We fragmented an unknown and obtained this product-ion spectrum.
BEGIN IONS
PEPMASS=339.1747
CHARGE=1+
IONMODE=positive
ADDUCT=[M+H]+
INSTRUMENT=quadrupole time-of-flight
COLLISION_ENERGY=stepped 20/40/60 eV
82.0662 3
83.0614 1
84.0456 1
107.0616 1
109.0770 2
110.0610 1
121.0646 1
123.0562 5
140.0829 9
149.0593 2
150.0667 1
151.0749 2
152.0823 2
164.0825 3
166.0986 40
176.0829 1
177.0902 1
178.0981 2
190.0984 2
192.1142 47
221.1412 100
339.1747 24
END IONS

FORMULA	C15H20F2N6O
NAME	2-(4-{[1-(difluoromethyl)-1H-imidazol-2-yl]methyl}piperazin-1-yl)-4-methoxy-6-methylpyrimidine
SMILES	COc1cc(C)nc(N2CCN(Cc3nccn3C(F)F)CC2)n1
